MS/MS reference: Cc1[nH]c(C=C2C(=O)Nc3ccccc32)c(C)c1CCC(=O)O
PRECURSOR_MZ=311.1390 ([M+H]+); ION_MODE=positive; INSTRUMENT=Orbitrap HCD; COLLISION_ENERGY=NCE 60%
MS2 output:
132.0441	134
167.0729	110
182.0963	212
206.0966	109
208.0759	102
210.0916	111
221.1077	247
223.1232	254
233.1076	204
234.0914	160
235.0875	101
236.0947	245
237.1023	243
238.1104	94
251.1182	999
